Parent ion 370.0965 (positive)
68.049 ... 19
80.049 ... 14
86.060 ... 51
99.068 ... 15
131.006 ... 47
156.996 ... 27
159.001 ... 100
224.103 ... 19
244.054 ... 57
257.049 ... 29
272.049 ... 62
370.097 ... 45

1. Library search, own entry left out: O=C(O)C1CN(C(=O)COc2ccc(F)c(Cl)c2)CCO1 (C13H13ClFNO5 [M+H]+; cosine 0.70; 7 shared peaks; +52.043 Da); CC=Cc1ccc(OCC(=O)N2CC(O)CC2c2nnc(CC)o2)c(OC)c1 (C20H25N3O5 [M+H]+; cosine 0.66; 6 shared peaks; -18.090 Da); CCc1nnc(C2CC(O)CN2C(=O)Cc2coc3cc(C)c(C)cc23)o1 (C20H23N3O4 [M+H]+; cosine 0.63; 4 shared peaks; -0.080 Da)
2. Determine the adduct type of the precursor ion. [M+H]+
3. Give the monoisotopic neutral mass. 369.0892
4. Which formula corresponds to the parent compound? C16H17ClFN3O4
5. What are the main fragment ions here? 272.049 C12H12ClFNO3+; 244.054 C11H12ClFNO2+; 159.001 C7H5ClFO+
6. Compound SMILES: CCc1nnc(C2CC(O)CN2C(=O)COc2ccc(F)c(Cl)c2)o1
7. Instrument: Orbitrap ID-X
8. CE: merged NCE 20/30/60
